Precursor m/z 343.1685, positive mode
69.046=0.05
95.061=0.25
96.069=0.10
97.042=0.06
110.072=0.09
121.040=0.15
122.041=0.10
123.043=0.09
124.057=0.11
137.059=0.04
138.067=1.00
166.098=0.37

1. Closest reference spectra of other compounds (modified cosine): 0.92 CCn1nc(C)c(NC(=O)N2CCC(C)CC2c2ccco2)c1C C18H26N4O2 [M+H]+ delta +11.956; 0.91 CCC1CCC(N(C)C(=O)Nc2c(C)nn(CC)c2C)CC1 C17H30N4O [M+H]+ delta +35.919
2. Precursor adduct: [M+H]+
3. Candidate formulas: C17H19FN6O (+2.3 ppm), C15H24FN4O2P (-2.5 ppm), C12H19F5N6 (+6.1 ppm), C16H26F4OS (-8.3 ppm), C18H24F2O4 (-8.9 ppm); 54 CHNOPSFCl formulas within 10 ppm
4. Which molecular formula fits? C17H19FN6O
5. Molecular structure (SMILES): n1(-c2ccccc2F)cc(NC(=O)Nc2c(C)nn(CC)c2C)cn1
6. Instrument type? Bruker timsTOF Pro 2
7. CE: 60 eV
8. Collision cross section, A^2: 188.3
